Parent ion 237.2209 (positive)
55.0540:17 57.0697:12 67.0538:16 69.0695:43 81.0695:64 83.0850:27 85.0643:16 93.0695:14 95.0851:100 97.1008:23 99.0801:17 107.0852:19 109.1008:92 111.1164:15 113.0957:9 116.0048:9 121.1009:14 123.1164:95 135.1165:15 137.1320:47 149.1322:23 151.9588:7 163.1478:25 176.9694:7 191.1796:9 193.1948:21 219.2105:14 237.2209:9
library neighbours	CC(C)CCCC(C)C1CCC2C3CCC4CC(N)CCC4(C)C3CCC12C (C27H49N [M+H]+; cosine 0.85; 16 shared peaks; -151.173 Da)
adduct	[M+H-H2O]+
neutral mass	254.2246
formula	C16H30O2
fragments	123.1164 C9H15+; 109.1008 C8H13+; 95.0851 C7H11+
smiles	CC1(C)CCCC2(C)C1CCC(C)(O)C2CCO
name	Ambroxdiol
instrument	Orbitrap ID-X
collision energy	NCE 30%
